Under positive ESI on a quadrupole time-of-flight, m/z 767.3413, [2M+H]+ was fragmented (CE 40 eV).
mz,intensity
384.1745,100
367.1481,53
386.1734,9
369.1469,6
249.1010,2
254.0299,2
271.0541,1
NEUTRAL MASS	383.1667
FORMULA	C21H25N3O2S
